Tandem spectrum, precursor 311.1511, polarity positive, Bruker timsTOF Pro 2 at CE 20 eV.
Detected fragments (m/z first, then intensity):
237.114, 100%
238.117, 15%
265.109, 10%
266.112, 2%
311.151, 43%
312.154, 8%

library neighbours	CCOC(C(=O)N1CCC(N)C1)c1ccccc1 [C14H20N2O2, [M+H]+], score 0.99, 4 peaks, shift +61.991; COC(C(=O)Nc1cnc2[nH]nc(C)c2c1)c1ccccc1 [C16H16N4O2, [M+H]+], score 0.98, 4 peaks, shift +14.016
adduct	[M+H]+
formula	C17H18N4O2
fragments	265.109 C15H13N4O+, 237.114 C14H13N4+
groups	amide; benzene ring; pyridine; pyrazole
smiles	CCOC(C(=O)Nc1cnc2n[nH]c(C)c2c1)c1ccccc1
